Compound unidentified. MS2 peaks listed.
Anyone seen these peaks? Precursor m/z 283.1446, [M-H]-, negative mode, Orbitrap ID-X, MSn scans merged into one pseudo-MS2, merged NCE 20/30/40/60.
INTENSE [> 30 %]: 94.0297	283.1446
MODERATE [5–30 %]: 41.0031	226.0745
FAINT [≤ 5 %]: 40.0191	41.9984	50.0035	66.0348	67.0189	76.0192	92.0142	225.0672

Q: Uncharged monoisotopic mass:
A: 284.1525
Q: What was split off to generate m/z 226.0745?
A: C4H9
Q: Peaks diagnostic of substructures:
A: 41.9984 = cyanate
Q: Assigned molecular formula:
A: C17H20N2O2
Q: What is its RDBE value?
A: 9
Q: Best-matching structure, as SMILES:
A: C(NC(=O)c1cccc(=O)[nH]1)(c1ccccc1)C(C)(C)C
